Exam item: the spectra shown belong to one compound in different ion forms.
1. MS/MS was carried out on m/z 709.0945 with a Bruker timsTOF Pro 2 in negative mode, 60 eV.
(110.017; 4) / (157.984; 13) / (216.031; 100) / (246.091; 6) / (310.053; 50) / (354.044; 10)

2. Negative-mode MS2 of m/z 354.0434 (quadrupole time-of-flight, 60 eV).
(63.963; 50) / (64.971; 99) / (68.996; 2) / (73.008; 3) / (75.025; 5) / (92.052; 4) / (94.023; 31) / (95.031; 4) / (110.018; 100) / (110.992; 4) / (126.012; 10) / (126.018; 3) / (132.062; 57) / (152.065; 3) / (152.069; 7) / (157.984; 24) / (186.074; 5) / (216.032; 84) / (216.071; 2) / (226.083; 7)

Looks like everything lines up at 355.0509 from 709.0945 as [2M-H]-; 355.0507 from 354.0434 as [M-H]- neutral.
1. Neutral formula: C13H13F4NO4S
2. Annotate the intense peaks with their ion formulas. from the [2M-H]- precursor, 216.031 C6H9F3NO2S-, 157.984 C6H3FO2S-, 110.017 C6H3FO-
3. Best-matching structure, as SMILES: O=C(O)c1ccc(F)c(S(=O)(=O)N2CCCC(C(F)(F)F)C2)c1
